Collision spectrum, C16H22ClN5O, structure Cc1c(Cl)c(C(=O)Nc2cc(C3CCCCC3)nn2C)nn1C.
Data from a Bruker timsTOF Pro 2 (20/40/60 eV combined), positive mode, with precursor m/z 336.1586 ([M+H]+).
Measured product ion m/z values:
Product m/z: 336.161,157.017,131.038,206.130,124.051,254.081
Intensity: 100,64,26,20,11,5
